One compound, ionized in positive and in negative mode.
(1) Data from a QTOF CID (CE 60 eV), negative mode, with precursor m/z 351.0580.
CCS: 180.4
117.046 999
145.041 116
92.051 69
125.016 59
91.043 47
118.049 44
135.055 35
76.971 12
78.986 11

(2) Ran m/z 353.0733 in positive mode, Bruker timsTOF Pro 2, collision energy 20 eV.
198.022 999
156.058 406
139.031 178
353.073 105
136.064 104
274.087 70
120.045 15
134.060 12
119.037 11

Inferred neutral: 352.0653 from 351.0580 as [M-H]-; 352.0660 from 353.0733 as [M+H]+
Question: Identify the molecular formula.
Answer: C16H17ClN2O3S
Question: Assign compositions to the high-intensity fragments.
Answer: from the [M-H]- precursor, 145.041 C8H5N2O-; 125.016 C7H6Cl-; 117.046 C7H5N2-; 92.051 C6H6N-; 91.043 C6H5N-
Question: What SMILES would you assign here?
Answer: CS(=O)(=O)Nc1ccccc1C(=O)NCCc1ccc(Cl)cc1
